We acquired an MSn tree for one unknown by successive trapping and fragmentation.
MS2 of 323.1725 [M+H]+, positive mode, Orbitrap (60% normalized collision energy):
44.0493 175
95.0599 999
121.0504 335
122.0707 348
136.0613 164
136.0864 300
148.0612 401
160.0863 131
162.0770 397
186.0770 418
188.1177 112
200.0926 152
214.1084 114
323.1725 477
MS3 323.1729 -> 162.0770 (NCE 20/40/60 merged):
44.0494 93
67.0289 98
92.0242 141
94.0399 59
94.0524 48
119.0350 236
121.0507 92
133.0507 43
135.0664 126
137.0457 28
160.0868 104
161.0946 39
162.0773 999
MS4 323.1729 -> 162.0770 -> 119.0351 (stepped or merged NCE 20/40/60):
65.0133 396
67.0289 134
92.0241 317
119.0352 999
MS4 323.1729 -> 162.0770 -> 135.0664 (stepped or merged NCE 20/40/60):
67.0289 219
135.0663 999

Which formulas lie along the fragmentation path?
C16H19N8+ -(C9H11N3)-> C7H8N5+ -(C2H5N)-> C5H3N4+
C16H19N8+ -(C9H11N3)-> C7H8N5+ -(CHN)-> C6H7N4+
{"formula": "C16H18N8", "smiles": "Cc1cc(N2CC3CN(c4ncnc5nc[nH]c45)CC3C2)ncn1"}
